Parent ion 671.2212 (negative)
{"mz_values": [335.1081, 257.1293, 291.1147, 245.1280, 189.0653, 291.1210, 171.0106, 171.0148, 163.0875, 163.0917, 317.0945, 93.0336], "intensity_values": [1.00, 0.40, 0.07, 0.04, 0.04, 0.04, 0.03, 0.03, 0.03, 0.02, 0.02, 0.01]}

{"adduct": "[2M-H]-", "formula": "C16H20N2O4S", "fragments": "257.1293 C15H17N2O2-", "smiles": "CC(=O)Nc1cc(NC(=O)CC2(C(=O)O)CCSC2)ccc1C", "instrument": "Bruker timsTOF Pro 2", "collision_energy": "stepped 20/40/60 eV", "ccs": "238.8"}
